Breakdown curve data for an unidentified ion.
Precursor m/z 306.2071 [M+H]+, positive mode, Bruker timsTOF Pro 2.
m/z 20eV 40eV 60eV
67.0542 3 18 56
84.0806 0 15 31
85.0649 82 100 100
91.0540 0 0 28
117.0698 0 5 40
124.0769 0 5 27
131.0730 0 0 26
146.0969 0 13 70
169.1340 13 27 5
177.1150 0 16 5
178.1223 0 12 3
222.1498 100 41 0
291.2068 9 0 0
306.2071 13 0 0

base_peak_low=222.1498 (C13H20NO2+); base_peak_high=85.0649 (C5H9O+)
- Top-ranked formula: C18H27NO3
- Structure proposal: Cc1ccccc1C1CN(CCOC2CCCCO2)CCO1
